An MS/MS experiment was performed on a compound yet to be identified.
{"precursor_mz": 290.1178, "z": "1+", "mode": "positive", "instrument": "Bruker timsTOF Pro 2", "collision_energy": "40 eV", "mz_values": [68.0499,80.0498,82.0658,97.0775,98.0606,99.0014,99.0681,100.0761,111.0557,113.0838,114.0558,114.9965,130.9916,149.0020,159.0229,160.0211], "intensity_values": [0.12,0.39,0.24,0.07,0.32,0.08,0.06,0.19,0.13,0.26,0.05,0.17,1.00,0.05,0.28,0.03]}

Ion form [M+H]+; neutral M computed as 290.1178 - 1.0073 = 289.1105.
32 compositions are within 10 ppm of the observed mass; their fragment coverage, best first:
C11H19N3O4S +3.1 ppm, 97%
C11H16F5NO2 +1.4 ppm, 73%
C9H13F2N7O2 +2.2 ppm, 60%
C12H12FN7O +6.2 ppm, 58%
C11H16F5NO2 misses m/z 114.9965; C11H19N3O4S gets it as C3H3N2OS+.
Formula C11H19N3O4S matches the most product ion signal (+3.1 ppm, 4 rings plus double bonds).
Can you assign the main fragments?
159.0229 C5H7N2O2S+, loss of C6H13NO2
130.9916 C3H3N2O2S+, loss of C8H17NO2
114.9965 C3H3N2OS+, loss of C8H17NO3
113.0838 C6H11NO+, loss of C5H9N2O3S
100.0761 C5H10NO+, loss of C6H10N2O3S
98.0606 C5H8NO+, loss of C6H12N2O3S
82.0658 C5H8N+, loss of C6H12N2O4S
80.0498 C5H6N+, loss of C6H14N2O4S
68.0499 C4H6N+, loss of C7H14N2O4S
Pieces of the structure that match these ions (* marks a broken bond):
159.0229 *S(=O)(=O)c1ccnn1CC
130.9916 *n1nccc1S(*)(=O)=O
113.0838 *CC1CC(OC)CN1*
What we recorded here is [(2S,4S)-1-[(1-ethyl-1H-pyrazol-5-yl)sulfonyl]-4-methoxypyrrolidin-2-yl]methanol, with formula C11H19N3O4S and SMILES CCn1nccc1S(=O)(=O)N1CC(OC)CC1CO.
